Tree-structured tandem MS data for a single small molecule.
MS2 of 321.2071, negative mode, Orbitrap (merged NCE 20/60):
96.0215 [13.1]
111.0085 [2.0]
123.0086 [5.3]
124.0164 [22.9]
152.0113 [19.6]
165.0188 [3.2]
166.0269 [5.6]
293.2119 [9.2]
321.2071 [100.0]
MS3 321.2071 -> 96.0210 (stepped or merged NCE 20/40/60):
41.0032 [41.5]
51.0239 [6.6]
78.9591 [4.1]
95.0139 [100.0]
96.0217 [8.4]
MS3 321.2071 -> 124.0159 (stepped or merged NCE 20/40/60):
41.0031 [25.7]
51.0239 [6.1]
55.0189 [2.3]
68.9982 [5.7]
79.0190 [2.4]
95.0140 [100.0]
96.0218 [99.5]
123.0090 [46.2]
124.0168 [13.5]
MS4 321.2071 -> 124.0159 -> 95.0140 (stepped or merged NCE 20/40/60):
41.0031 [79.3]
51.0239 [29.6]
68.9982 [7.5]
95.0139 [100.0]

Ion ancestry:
C19H29O4- -(C14H25O2)-> C5H4O2-
C19H29O4- -(C13H25O)-> C6H4O3- -(CHO)-> C5H3O2-
The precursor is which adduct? [M-H]-
So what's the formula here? C19H30O4
NP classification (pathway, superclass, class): Polyketides / Aromatic polyketides
Translate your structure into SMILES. CCCCCCCCCCCCCC1=C(O)C(=O)C=C(O)C1=O
What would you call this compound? Rapanone
Taxonomic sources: Embelia ribes, Ardisia guianensis, Ardisia crenata, Embelia schimperi, among others
